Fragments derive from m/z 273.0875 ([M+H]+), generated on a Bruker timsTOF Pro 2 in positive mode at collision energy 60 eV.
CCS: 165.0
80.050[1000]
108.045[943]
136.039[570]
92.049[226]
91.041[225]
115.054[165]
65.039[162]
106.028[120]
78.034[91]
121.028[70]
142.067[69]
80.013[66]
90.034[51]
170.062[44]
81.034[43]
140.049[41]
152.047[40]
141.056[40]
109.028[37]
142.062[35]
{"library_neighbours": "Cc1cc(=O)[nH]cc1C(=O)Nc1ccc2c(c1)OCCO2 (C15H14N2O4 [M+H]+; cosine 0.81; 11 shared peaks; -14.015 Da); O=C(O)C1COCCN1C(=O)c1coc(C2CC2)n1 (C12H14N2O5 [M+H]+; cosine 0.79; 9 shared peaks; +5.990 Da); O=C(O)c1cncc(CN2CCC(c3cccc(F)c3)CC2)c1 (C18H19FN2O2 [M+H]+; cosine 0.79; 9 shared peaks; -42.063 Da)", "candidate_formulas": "C14H12N2O4 (+1.9 ppm), C12H17FN2S2 (-5.5 ppm), C8H17ClN2O6 (+10.0 ppm); 36 CHNOPSFCl formulas within 10 ppm", "formula": "C14H12N2O4", "fragments": "136.039 C7H6NO2+; 108.045 C6H6NO+; 92.049 C6H6N+; 91.041 C6H5N+; 80.050 C5H6N+", "groups": "amide; benzene ring; pyridine", "smiles": "Cc1cc(=O)[nH]cc1C(=O)Nc1ccc2c(c1)OCO2"}
